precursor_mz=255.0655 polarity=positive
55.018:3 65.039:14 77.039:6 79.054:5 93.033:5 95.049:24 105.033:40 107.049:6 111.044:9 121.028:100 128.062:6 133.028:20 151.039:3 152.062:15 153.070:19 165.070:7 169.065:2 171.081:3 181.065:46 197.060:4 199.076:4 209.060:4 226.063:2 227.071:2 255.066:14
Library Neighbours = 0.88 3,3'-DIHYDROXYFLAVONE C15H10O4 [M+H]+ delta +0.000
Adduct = [M+H]+
Formula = C15H10O4
Fragments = 133.028 C8H5O2+; 95.049 C6H7O+; 65.039 C5H5+
Class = Flavones
Smiles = O=c1c(O)c(-c2ccc(O)cc2)oc2ccccc12
Name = 3,4'-DIHYDROXYFLAVONE
Instrument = Orbitrap ID-X
Collision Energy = NCE 60
